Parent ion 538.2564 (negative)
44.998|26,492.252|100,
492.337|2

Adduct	[M+HCOO]-
Neutral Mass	493.2590
Formula	C29H31N7O
Fragments	492.252 C29H30N7O-
Name	1-{3,4-DIMETHYL-2-PHENYL-2H-PYRAZOLO[3,4-D]PYRIDAZIN-7-YL}-N-[2-(1H-INDOL-3-YL)ETHYL]PIPERIDINE-4-CARBOXAMIDE
Smiles	Cc1nnc(N2CCC(C(=O)NCCc3c[nH]c4ccccc34)CC2)c2nn(-c3ccccc3)c(C)c12
Instrument	Orbitrap ID-X
Collision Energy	NCE 20%
